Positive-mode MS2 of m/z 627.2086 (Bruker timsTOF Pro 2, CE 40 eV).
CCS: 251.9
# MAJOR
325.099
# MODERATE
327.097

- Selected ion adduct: [2M+Na]+
- Determine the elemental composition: C16H18N2O2S
